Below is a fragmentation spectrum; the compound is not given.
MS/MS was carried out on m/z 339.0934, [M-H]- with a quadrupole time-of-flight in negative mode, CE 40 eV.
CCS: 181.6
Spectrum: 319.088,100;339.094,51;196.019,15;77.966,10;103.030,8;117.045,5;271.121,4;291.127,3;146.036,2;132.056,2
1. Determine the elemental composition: C14H17FN4O3S
2. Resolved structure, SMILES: CC1(F)CCN(C(=O)c2nc(S(N)(=O)=O)c3ccccn23)CC1
